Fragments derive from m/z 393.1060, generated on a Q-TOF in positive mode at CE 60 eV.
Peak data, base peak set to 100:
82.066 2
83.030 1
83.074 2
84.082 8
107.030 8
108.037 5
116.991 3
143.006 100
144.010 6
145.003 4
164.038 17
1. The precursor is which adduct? [M+H]+
2. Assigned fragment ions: 164.038 C5H10NO3S+, 143.006 C7H5ClF+, 107.030 C7H4F+
3. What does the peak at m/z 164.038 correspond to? C5H10NO3S+
4. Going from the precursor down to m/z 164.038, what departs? C11H13ClFNO
5. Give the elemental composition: C16H22ClFN2O4S
6. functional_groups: ester, sulfonamide, benzene ring, piperidine, aryl fluoride, aryl chloride
7. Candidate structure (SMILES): CCOC(=O)C1CCCN(S(=O)(=O)N(C)Cc2c(F)cccc2Cl)C1
